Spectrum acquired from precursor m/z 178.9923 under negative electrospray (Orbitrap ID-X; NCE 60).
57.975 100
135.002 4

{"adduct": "[M-H]-", "neutral_mass": "179.9993", "candidate_formulas": "C7H4N2O2S (+1.3 ppm), C7HF5 (-1.5 ppm), C6H6ClFO3 (+3.5 ppm), C5H6FO4P (+4.5 ppm)", "formula": "C7H4N2O2S", "fragments": "135.002 C6H3N2S-", "neutral_losses": "CO2 (carbon dioxide) to 135.002", "rdbe": "7", "smiles": "O=C(O)c1ccnc2ncsc12"}
